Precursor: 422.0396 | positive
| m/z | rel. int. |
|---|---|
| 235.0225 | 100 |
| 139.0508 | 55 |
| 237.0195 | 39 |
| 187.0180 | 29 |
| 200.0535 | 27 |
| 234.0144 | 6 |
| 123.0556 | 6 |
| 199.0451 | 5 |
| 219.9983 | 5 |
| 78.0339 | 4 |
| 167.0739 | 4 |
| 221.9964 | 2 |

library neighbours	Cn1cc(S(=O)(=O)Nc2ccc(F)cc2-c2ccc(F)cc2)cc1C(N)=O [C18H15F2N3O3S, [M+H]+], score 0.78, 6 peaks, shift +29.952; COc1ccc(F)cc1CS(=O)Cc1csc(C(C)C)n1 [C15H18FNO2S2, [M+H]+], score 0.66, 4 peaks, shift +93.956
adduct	[M+H]+
candidate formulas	C18H16ClN3O3S2 (+0.4 ppm), C14H15NO12S (+2.0 ppm), C14H16ClN3O8S (-5.6 ppm); 277 CHNOPSFCl formulas within 10 ppm
formula	C18H16ClN3O3S2
fragments	234.0144 C12H9ClNS+, 200.0535 C12H10NS+, 123.0556 C6H7N2O+, 78.0339 C5H4N+
groups	amide, aniline nitrogen, sulfonamide, benzene ring, aryl chloride
smiles	c1c(S(=O)(=O)Nc2ccccc2Sc2ccc(Cl)cc2)cn(C)c1C(N)=O
name	4-({2-[(4-chlorophenyl)sulfanyl]phenyl}sulfamoyl)-1-methyl-1H-pyrrole-2-carboxamide
instrument	Bruker timsTOF Pro 2
collision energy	40 eV
ccs	190.2
